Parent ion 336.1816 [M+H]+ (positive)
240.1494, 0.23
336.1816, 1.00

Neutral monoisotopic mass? 335.1746
Elemental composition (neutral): C19H21N5O
Which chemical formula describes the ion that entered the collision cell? C19H22N5O+
Total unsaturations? 12
Give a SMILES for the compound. Cc1nnc(N2CCC(COc3cnccn3)CC2)c2ccccc12
Which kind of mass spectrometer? Orbitrap ID-X
Energy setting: 20% (normalized)
